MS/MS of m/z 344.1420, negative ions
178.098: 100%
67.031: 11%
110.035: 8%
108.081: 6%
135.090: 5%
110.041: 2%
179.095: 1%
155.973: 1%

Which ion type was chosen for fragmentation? [M-H]-. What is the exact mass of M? 345.1489. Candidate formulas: C18H20FN3O3 (+1.2 ppm), C13H29ClNO5P (+6.1 ppm), C14H16FN9O (+9.0 ppm), C15H30Cl2FNS (+9.5 ppm), C10H21F2N5O6 (+9.5 ppm); 56 CHNOPSFCl formulas within 10 ppm. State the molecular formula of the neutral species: C18H20FN3O3. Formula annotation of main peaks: 178.098 C9H12N3O-; 110.035 C4H4N3O-. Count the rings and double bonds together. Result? 10. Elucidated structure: O=C(NCC(C(=O)O)c1ccc(F)cc1)c1ccnn1C1CCCC1. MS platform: Bruker timsTOF Pro 2. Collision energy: 40 eV. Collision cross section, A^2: 184.3.
